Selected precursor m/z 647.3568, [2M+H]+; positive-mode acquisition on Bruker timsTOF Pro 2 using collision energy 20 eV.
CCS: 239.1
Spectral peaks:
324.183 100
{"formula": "C18H21N5O", "fragments": "324.183 C18H22N5O+", "rdbe": "11"}
